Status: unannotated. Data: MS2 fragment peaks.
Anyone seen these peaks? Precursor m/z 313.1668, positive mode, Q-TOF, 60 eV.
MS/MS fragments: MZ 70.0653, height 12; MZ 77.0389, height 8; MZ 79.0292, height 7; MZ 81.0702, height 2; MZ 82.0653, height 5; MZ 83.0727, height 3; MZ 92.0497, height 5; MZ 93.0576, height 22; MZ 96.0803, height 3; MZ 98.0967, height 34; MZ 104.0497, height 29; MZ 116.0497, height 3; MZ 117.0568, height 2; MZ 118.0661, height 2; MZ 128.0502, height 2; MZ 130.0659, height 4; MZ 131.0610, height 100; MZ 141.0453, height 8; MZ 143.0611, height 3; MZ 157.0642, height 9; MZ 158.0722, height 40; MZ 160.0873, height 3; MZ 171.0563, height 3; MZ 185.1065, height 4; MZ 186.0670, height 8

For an [M+H]+ ion, the uncharged species has mass 313.1668 - 1.0073 = 312.1595 Da.
Neutral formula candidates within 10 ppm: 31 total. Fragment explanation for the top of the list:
C10H20N10S +0.7 ppm, 91%
C17H20N4O2 +2.9 ppm, 96%
C10H17FN10O +7.8 ppm, 91%
C12H18F2N8 -8.7 ppm, 91%
Of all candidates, C17H20N4O2 explains the product ions best (+2.9 ppm, RDBE 10).
Fragment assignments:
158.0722 C9H8N3+, loss of C8H13NO2
104.0497 C7H6N+, loss of C10H15N3O2
98.0967 C6H12N+, loss of C11H9N3O2
93.0576 C6H7N+, loss of C11H14N3O2
70.0653 C4H8N+, loss of C13H13N3O2
Bond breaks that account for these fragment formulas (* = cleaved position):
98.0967 *C1CCCNC1C
93.0576 *Nc1ccc(*)cc1
70.0653 *CCNC(*)C
The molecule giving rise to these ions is C1(C)NCCCC1C(=O)Nc1ccc(Oc2cnccn2)cc1 (C17H20N4O2).
